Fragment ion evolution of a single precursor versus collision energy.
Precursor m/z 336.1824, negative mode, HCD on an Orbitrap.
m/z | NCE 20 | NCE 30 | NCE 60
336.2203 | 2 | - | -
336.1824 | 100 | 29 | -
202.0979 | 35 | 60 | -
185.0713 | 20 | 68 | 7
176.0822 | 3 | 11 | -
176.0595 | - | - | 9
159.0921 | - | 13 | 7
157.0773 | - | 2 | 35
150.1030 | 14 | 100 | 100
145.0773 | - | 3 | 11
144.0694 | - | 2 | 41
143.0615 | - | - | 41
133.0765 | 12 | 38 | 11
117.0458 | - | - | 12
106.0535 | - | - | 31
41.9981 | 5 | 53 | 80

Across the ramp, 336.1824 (C19H22N5O-) is the base peak at the low end and 150.1030 (C8H12N3-) at the high end.
adduct: [M-H]-
fragments: 202.0979 C11H12N3O-; 185.0713 C11H9N2O-; 176.0822 C9H10N3O-; 159.0921 C10H11N2-; 157.0773 C10H9N2-; 150.1030 C8H12N3-; 145.0773 C9H9N2-; 144.0694 C9H8N2-
formula: C19H23N5O
smiles: C1CCN(C(=O)Cn2c(CC)nc3ccccc32)C(c2ncc[nH]2)C1
